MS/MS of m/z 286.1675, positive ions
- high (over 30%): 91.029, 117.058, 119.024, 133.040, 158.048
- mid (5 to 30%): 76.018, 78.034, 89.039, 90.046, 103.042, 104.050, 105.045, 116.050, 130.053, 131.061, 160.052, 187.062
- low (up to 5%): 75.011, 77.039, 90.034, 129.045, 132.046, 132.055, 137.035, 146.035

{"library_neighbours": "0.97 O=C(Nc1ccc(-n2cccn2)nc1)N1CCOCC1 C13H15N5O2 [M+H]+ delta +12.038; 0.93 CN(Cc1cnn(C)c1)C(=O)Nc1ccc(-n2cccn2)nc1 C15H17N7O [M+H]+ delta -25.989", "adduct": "[M+H]+", "candidate_formulas": "C14H24ClN3O (-2.0 ppm), C7H21ClFN9 (+3.4 ppm), C15H19N5O (+4.4 ppm), C10H19F4N5 (+9.0 ppm); 14 CHNOPSFCl formulas within 10 ppm", "formula": "C15H19N5O", "fragments": "187.062 C9H7N4O+, 160.052 C8H6N3O+, 133.040 C7H5N2O+, 119.024 C6H3N2O+, 105.045 C6H5N2+, 91.029 C5H3N2+, 78.034 C5H4N+, 76.018 C5H2N+", "name": "3-methyl-N-[6-(1H-pyrazol-1-yl)pyridin-3-yl]piperidine-1-carboxamide", "smiles": "CC1CCCN(C(=O)Nc2ccc(-n3cccn3)nc2)C1", "instrument": "Bruker timsTOF Pro 2", "collision_energy": "60 eV"}
